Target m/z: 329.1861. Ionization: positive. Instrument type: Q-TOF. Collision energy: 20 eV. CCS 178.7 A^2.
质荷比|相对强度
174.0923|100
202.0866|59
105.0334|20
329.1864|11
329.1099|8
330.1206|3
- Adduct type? [M+H-NH3]+
- Formula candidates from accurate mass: C19H27N3O3 (+0.4 ppm), C18H32ClNO3 (-4.9 ppm), C15H23N9O (+8.2 ppm), C16H31N3O3S (-9.4 ppm), C15H31N5S2 (+9.5 ppm); 26 CHNOPSFCl formulas within 10 ppm
- From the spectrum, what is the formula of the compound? C19H27N3O3
- Which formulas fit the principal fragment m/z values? 202.0866 C12H12NO2+, 174.0923 C11H12NO+, 105.0334 C7H5O+
- Anything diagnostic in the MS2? 105.0334 = benzoyl
- Suggested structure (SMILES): NC(=O)C1(O)CCN(Cc2cccc(C(=O)N3CCCCC3)c2)CC1
- Common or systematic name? 4-hydroxy-1-{[3-(piperidine-1-carbonyl)phenyl]methyl}piperidine-4-carboxamide
